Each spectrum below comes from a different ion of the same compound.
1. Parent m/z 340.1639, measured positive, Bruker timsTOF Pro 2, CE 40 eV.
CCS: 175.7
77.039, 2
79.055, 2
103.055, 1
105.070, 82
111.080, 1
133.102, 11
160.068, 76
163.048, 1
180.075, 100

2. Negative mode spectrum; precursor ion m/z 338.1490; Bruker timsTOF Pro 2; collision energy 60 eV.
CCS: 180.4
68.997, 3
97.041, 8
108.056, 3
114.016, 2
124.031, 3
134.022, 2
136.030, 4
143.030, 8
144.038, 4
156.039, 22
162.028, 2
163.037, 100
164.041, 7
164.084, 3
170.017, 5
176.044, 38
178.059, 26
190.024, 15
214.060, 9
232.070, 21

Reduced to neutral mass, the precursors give 339.1566 from 340.1639 as [M+H]+; 339.1563 from 338.1490 as [M-H]-.
{"formula": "C17H20F3N3O", "fragments": "from the [M+H]+ precursor, 180.075 C6H9F3N3+; 160.068 C6H8F2N3+; 133.102 C10H13+", "smiles": "Cc1ccc(CC(C)C(=O)Nc2c(C)c(C(F)(F)F)nn2C)cc1"}
